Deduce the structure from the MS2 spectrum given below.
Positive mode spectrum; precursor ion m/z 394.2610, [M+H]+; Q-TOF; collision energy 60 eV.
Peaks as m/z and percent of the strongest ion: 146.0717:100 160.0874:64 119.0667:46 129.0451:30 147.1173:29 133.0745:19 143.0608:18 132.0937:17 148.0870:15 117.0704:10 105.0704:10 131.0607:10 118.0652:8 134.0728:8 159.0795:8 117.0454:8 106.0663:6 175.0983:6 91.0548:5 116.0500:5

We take [M+H]+, so the intact neutral weighs 394.2610 - 1.0073 = 393.2537 Da.
Accurate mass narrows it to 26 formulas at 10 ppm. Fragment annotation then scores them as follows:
C20H32FN5O2 -0.7 ppm, 85%
C21H36N3O2P -2.0 ppm, 83%
C23H31N5O +2.2 ppm, 83%
Tied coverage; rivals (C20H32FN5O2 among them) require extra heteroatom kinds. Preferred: C23H31N5O, +2.2 ppm, RDBE 11.
Annotated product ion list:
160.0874 C9H10N3+, loss of C14H22N2O
147.1173 C11H15+, loss of C12H17N5O
146.0717 C8H8N3+, loss of C15H24N2O
133.0745 C8H9N2+, loss of C15H23N3O
129.0451 C8H5N2+, loss of C15H27N3O
Give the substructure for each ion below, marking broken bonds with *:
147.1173 *Cc1ccc(C(C)(C)C)cc1
The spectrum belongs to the C23H31N5O compound Nc1nccc(C2CN(C)CC23CN(C(=O)Cc2ccc(C(C)(C)C)cc2)C3)n1.
